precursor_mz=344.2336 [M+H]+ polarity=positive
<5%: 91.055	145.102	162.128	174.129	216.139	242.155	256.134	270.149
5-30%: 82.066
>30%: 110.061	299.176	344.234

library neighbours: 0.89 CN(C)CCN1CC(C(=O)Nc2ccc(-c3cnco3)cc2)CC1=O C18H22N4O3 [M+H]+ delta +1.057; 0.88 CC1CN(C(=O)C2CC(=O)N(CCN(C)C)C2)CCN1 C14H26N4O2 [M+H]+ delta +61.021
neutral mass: 343.2260
formula: C20H29N3O2
precursor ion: C20H30N3O2+
fragments: 299.176 C18H23N2O2+, 174.129 C12H16N+, 110.061 C6H8NO+, 91.055 C7H7+, 82.066 C5H8N+
smiles: C1(Cc2ccccc2)CCN(C(=O)C2CC(=O)N(CCN(C)C)C2)C1
instrument: Bruker timsTOF Pro 2
collision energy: 20/40/60 eV combined
ccs: 186.8
